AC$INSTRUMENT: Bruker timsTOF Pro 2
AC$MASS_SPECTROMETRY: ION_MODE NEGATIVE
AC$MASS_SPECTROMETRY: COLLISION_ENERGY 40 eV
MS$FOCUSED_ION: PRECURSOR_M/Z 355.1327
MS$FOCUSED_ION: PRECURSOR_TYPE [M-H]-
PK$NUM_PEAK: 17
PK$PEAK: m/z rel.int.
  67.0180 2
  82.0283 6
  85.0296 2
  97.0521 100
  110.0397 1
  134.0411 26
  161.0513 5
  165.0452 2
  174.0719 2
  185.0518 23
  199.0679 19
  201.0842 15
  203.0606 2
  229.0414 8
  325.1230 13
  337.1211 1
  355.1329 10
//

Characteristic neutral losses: CH2O (formaldehyde) to 325.1230. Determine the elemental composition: C17H17FN6O2. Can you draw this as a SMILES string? Cn1ncnc1NC(=O)C1CCOC1c1ccnn1-c1ccc(F)cc1.
